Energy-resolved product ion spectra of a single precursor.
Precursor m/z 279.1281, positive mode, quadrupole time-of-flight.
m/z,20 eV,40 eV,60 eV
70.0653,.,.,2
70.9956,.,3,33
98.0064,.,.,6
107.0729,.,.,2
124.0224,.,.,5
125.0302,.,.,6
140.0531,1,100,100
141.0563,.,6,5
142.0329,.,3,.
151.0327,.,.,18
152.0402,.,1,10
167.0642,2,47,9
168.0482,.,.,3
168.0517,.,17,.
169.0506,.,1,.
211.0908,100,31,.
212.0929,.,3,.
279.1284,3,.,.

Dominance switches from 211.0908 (C10H15N2OS+) to 140.0531 (C7H10NS+) across the collision energy range.
{"adduct": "[M+H]+", "formula": "C13H18N4OS", "smiles": "CC(C)c1nc(CC(=O)NCCn2ccnc2)cs1"}
